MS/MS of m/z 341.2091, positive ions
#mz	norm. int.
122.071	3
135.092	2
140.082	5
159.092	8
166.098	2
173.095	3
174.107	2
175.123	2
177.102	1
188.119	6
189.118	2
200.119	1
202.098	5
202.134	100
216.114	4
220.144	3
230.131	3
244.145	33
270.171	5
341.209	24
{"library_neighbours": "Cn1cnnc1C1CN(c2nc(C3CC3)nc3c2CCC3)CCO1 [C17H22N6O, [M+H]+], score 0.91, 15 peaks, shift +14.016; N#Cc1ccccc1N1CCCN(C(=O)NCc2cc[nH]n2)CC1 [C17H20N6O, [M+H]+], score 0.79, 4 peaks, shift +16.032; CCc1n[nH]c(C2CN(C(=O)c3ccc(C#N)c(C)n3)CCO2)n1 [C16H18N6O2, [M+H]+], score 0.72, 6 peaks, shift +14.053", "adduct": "[M+H]+", "neutral_mass": "340.2012", "formula": "C18H24N6O", "fragments": "244.145 C14H18N3O+; 202.134 C12H16N3+; 188.119 C11H14N3+; 159.092 C10H11N2+; 140.082 C6H10N3O+", "groups": "morpholine, pyrimidine", "smiles": "CCn1cnnc1C1CN(c2nc(C3CC3)nc3c2CCC3)CCO1", "instrument": "Bruker timsTOF Pro 2", "collision_energy": "40 eV", "ccs": "178.9"}
